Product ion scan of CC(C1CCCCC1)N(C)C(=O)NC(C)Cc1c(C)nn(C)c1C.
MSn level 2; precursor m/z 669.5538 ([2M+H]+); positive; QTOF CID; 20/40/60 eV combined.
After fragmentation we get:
69.0695(5) C5H9+;111.1165(22) C8H15+;142.1587(2) C9H20N+;151.1224(15) C9H15N2+;194.1303(2);225.1699(3) C11H21N4O+;335.2813(100) C19H35N4O+
Collision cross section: 265.6
